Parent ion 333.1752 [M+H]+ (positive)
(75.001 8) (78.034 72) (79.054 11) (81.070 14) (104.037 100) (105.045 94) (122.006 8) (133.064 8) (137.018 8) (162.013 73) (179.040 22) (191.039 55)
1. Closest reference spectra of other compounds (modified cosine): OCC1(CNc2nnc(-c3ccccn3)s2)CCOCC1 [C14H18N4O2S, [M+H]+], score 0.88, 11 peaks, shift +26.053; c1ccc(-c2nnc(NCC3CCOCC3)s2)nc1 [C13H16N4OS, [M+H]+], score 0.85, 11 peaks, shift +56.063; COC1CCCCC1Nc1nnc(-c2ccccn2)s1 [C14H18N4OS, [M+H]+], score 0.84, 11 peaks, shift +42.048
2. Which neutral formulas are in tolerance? C17H24N4OS (+2.5 ppm), C16H29ClN2OS (-3.0 ppm), C12H24F4N4S (+6.5 ppm), C21H26ClF (-8.4 ppm), C16H23F3N2O2 (-9.8 ppm); 36 CHNOPSFCl formulas within 10 ppm
3. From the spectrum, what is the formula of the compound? C17H24N4OS
4. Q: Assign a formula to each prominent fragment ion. 191.039 C8H7N4S+, 179.040 C7H7N4S+, 162.013 C7H4N3S+, 81.070 C6H9+, 79.054 C6H7+, 78.034 C5H4N+
5. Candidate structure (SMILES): CCOC(CCNc1nnc(-c2ccccn2)s1)C1CCCC1
6. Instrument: Bruker timsTOF Pro 2
7. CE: 60 eV
8. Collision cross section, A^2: 182.0
